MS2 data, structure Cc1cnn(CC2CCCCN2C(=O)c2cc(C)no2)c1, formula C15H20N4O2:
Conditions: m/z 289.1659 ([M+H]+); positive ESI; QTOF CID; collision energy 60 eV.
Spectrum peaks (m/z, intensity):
82.029 = 100 C4H4NO+ / 98.097 = 45 C6H12N+ / 126.092 = 23 C7H12NO+ / 70.065 = 17 C4H8N+ / 110.024 = 12 C5H4NO2+ / 81.070 = 8 C6H9+ / 79.054 = 7 C6H7+ / 96.081 = 3 C6H10N+ / 83.073 = 2 C5H9N+ / 77.039 = 2 C6H5+
CCS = 169.2
